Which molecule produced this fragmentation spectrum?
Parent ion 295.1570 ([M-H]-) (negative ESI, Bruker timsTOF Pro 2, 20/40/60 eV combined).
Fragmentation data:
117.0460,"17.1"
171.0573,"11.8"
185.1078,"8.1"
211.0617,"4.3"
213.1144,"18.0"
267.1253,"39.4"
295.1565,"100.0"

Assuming [M-H]-, subtracting the adduct gives 295.1570 + 1.0073 = 296.1643 Da for the neutral.
10 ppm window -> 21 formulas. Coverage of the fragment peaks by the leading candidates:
C17H20N4O +1.9 ppm, 100%
C15H25N2O2P -3.7 ppm, 84%
C10H17FN10 +7.1 ppm, 88%
C17H20N4O accounts for the largest share of fragment intensity and is selected (+1.9 ppm, RDBE 10).
Here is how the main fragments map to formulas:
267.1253 C15H15N4O-, loss of ethylene (C2H4)
213.1144 C12H13N4-, loss of C5H6O
211.0617 C11H7N4O-, loss of C6H12
Explained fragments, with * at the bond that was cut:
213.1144 *Nc1ccc(-c2nnc3n2CCCC3)cc1
All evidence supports C17H20N4O with the connectivity C1CCCn2c1nnc2-c1ccc(NC(=O)C2CCC2)cc1.
